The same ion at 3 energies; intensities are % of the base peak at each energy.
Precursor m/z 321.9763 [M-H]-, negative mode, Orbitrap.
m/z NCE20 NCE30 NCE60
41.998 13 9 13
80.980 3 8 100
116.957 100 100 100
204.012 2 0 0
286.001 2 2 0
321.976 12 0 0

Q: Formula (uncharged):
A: C14H10ClNO2S2
Q: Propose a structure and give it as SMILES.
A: O=C(NCc1ccc(-c2ccsc2)o1)c1ccc(Cl)s1
